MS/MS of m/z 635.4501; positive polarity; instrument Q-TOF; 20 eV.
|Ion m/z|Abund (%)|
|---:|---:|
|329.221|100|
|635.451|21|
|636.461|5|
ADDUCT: [2M+Na]+
FORMULA: C18H30N2O2
FRAGMENTS: 329.221 C18H30N2NaO2+
RDBE: 5
